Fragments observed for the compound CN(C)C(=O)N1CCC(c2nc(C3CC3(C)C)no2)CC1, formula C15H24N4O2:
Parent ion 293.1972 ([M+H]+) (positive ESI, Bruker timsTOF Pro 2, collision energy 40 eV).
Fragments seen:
MZ 72.045 INT 100
MZ 137.072 INT 75
MZ 94.065 INT 64
MZ 110.060 INT 40
MZ 67.054 INT 36
MZ 112.076 INT 32
MZ 84.081 INT 32
MZ 111.092 INT 28
CCS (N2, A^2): 168.3
